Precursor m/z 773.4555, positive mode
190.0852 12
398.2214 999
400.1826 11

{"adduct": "[2M+Na]+", "formula": "C21H30FN3O2", "fragments": "398.2214 C21H30FN3NaO2+", "rdbe": "8", "instrument": "Bruker timsTOF Pro 2", "collision_energy": "20/40/60 eV combined", "ccs": "264.3"}
